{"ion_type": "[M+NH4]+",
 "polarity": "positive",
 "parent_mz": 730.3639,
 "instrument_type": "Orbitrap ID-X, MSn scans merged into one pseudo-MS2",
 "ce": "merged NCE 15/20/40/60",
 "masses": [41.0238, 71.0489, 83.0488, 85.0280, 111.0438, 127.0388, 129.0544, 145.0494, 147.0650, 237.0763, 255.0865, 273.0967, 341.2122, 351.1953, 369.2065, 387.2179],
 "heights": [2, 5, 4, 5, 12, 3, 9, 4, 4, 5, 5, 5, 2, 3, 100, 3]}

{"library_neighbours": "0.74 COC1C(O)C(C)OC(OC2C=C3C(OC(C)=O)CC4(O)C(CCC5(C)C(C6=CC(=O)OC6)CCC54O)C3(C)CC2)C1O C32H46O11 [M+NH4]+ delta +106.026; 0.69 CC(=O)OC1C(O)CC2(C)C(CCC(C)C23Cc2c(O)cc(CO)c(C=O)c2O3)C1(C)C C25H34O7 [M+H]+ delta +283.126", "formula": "C35H52O15", "precursor_ion": "C35H56NO15+", "class": "Steroid lactones", "smiles": "CC1OC(OC2CCC3(C=O)C(CCC4C3CCC3(C)C(C5=CC(=O)OC5)C(O)CC43O)C2)C(O)C(O)C1OC1OC(CO)C(O)C(O)C1O"}
